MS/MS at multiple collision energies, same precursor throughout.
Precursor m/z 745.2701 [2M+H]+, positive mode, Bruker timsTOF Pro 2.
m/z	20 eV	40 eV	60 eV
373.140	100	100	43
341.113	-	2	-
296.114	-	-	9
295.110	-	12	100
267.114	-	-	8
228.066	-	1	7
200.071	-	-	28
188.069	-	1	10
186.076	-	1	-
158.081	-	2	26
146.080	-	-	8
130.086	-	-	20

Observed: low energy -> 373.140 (C19H21N2O6+) base peak; high energy -> 295.110 (C17H15N2O3+) base peak.
1. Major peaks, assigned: 373.140 C19H21N2O6+; 295.110 C17H15N2O3+; 200.071 C12H10NO2+; 158.081 C7H12NO3+; 130.086 C6H12NO2+
2. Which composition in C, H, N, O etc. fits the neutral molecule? C19H20N2O6
3. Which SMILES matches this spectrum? COC(=O)C1CC(O)CN1C(=O)COc1ccc(Oc2ccccn2)cc1
4. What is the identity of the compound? methyl (2S,4R)-4-hydroxy-1-{2-[4-(pyridin-2-yloxy)phenoxy]acetyl}pyrrolidine-2-carboxylate
